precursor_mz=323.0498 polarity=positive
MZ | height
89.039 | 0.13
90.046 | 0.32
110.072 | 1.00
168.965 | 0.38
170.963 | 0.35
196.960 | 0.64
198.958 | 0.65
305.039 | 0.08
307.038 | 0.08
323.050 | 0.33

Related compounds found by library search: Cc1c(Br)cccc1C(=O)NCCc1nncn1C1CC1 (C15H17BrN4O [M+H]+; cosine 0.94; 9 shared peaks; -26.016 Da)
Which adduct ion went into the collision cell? [M+H]+
Predicted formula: C13H15BrN4O
Formula, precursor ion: C13H16BrN4O+
Structure, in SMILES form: Cc1cc(Br)ccc1C(=O)NCCc1nncn1C
State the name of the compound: 4-bromo-2-methyl-N-[2-(4-methyl-4H-1,2,4-triazol-3-yl)ethyl]benzamide
MS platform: Bruker timsTOF Pro 2
Which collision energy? stepped 20/40/60 eV
CCS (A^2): 169.2
